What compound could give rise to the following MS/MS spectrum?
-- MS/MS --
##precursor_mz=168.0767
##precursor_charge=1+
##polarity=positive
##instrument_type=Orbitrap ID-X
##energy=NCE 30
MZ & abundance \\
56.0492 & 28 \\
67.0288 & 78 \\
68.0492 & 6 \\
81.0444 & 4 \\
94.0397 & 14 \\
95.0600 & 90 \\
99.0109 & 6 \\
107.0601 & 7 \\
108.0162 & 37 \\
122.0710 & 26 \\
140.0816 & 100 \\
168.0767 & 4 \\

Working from [M+H]+: M = 168.0767 - 1.0073 = 167.0694 Da.
Restricting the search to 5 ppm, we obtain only C7H9N3O2 (deviation -0.3 ppm, RDBE 5).
Identify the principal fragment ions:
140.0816 C6H10N3O+, loss of carbon monoxide (CO)
122.0710 C6H8N3+, loss of formic acid (or H2O + CO) (CH2O2)
107.0601 C6H7N2+, loss of CH3NO2
94.0397 C4H4N3+, loss of C3H6O2
81.0444 C4H5N2+, loss of C3H5NO2
Proposed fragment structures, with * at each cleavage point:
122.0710 *c1cncc(NCC)n1
94.0397 *Nc1cncc(*)n1
81.0444 *c1cncc(*)n1
Everything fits CCNc1cncc(C(=O)O)n1, a C7H9N3O2 molecule.
